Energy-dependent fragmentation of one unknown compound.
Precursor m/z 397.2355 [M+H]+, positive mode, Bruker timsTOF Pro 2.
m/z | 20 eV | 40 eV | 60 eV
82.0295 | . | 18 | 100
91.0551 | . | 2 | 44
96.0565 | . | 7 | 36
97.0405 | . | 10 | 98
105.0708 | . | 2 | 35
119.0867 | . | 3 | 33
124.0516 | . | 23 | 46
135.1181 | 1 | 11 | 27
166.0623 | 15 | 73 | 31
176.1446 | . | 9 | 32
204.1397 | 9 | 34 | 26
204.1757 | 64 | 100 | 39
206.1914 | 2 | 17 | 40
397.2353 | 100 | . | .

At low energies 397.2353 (C21H29N6O2+) dominates the spectrum; 82.0295 (C4H4NO+) does so at high energies.
1. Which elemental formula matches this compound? C21H28N6O2
2. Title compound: 1'-{1-[(5-methyl-1,2,4-oxadiazol-3-yl)methyl]-1H-1,2,3-triazole-4-carbonyl}spiro[adamantane-2,4'-piperidine]
3. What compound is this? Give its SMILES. C12CC3CC(CC(C3)C13CCN(C(=O)c1cn(Cc4noc(C)n4)nn1)CC3)C2
